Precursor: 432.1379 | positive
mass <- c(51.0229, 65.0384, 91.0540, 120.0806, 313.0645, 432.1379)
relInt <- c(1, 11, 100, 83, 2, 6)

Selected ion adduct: [M+H]+
Formula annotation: C24H21N3O3S
Interpret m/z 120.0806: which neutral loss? C16H12N2O3S
Any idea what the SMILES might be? C1Oc2ccccc2OC1C(=O)Nc1sc2c(c1C#N)CCN(Cc1ccccc1)C2
MS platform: Orbitrap ID-X, MSn scans merged into one pseudo-MS2
CE: stepped or merged NCE 20/30/40/60
